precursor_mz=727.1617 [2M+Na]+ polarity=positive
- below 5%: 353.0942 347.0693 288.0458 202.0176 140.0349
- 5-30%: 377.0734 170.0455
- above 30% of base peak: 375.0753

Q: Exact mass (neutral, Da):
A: 352.0855
Q: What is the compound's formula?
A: C15H12N8OS
Q: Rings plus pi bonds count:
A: 14
Q: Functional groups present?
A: methoxy; benzene ring
Q: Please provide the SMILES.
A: COc1ccccc1-n1nnnc1Sc1nnnn1-c1ccccc1
Q: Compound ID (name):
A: 1-(2-methoxyphenyl)-5-[(1-phenyl-1H-1,2,3,4-tetrazol-5-yl)sulfanyl]-1H-1,2,3,4-tetrazole
Q: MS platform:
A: Bruker timsTOF Pro 2
Q: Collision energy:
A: 20 eV
Q: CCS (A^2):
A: 259.5
